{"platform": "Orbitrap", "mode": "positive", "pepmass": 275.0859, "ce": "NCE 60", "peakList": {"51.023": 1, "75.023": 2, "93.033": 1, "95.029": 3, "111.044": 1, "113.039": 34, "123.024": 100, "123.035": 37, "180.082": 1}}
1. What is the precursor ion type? [M+H]+
2. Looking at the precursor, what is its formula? C11H16FN2O3S+
3. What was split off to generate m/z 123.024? C4H12N2O2S
4. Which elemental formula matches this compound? C11H15FN2O3S
5. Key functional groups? amide; sulfonamide; benzene ring; aryl fluoride
6. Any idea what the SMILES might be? O=S(C)(=O)NCCN(C)C(=O)c1ccc(F)cc1
